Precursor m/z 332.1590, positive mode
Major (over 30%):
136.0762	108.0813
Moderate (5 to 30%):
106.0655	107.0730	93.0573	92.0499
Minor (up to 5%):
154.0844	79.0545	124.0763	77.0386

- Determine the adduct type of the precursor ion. [M+H]+
- Calc. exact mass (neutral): 331.1508
- What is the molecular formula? C15H20F3N3O2
- Anyone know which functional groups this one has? urea, pyridine, piperidine, trifluoromethyl
- Structure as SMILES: Cc1ccc(CNC(=O)N2CCCC(C(F)(F)F)C2)c(=O)n1C
- Name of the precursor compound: N-[(1,6-dimethyl-2-oxo-1,2-dihydropyridin-3-yl)methyl]-3-(trifluoromethyl)piperidine-1-carboxamide
- Instrument: Bruker timsTOF Pro 2
- Which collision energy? 60 eV
- Collision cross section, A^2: 171.5
